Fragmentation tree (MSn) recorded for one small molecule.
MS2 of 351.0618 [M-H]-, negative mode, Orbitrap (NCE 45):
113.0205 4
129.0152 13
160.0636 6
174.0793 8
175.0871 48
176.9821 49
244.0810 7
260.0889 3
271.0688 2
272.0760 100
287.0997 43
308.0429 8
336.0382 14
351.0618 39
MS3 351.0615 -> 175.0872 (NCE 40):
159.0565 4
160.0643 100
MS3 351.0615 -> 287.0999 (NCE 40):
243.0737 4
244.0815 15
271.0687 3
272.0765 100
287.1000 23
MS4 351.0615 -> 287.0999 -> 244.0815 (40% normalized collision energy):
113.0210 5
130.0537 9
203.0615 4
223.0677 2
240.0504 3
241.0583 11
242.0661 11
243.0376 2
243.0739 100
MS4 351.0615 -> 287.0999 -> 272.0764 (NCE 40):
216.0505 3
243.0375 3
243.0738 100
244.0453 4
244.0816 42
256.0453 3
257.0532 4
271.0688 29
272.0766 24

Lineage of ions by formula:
C16H13F2N2O3S- -(C6H2F2O2S)-> C10H11N2O-
{"formula": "C16H14F2N2O3S", "smiles": "CN1C(=O)CCc2cc(NS(=O)(=O)c3cc(F)cc(F)c3)ccc21"}
